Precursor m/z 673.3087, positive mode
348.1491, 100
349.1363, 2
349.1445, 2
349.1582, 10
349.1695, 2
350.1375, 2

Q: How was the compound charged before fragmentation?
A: [2M+Na]+
Q: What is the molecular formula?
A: C16H21F2N3O2
Q: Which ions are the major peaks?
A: 348.1491 C16H21F2N3NaO2+
Q: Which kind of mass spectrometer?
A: Bruker timsTOF Pro 2
Q: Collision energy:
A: 40 eV
Q: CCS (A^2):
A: 257.0
